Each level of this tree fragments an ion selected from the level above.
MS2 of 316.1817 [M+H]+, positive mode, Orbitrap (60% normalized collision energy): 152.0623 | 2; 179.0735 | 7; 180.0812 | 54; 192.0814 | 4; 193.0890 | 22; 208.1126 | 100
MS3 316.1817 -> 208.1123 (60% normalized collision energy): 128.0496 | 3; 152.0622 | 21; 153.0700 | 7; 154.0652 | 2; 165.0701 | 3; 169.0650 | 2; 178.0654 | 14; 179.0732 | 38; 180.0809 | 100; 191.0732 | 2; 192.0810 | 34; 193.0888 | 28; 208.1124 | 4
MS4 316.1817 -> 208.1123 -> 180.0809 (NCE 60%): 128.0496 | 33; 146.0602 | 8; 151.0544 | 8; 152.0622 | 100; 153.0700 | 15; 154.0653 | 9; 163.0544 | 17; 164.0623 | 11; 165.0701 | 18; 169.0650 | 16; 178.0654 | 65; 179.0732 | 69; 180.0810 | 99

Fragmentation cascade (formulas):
C21H22N3+ -(C6H8N2)-> C15H14N+ -(C2H4)-> C13H10N+
{"formula": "C21H21N3", "smiles": "CCn1c2ccccc2c2cc(CNCc3ccccn3)ccc21", "name": "cmp-5"}
